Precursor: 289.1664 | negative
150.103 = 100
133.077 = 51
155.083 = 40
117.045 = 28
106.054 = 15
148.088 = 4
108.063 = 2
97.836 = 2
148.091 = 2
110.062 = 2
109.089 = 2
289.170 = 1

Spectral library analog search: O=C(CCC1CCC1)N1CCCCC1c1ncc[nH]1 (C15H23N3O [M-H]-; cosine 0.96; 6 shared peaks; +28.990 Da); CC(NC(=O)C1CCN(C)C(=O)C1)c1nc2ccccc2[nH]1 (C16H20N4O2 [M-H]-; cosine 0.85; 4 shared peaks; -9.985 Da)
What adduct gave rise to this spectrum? [M-H]-
Formula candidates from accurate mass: C15H30OS2 (-0.5 ppm), C15H22N4O2 (-2.1 ppm), C11H18N10 (+7.2 ppm), C13H27N2O3P (-7.8 ppm); 13 CHNOPSFCl formulas within 10 ppm
Molecular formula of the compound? C15H22N4O2
Structure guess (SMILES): O=C1CCCCN1CC(=O)N1CCCCC1c1ncc[nH]1
MS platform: Bruker timsTOF Pro 2
CE: 40 eV
Collision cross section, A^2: 167.3
